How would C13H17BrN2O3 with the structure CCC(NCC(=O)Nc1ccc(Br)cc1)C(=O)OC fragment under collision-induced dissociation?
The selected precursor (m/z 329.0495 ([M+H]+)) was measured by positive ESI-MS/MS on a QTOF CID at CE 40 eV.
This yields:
70.067 29 [C4H8N+]; 72.082 3 [C4H10N+]; 102.092 100 [C5H12NO+]; 130.087 9 [C6H12NO2+]; 170.964 4; 171.977 4 [C6H7BrN+]; 212.008 17; 269.029 11 [C11H14BrN2O+]
